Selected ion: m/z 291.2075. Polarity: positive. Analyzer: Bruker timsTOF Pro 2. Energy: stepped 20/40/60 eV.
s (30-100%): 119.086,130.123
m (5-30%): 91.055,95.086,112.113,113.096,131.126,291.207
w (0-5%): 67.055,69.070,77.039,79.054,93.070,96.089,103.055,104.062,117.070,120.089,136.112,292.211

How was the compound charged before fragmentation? [M+H]+. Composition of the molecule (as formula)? C17H26N2O2. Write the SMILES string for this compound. C(=O)(NCc1cc(C)cc(C)c1)NCC1CCCC(C)O1.
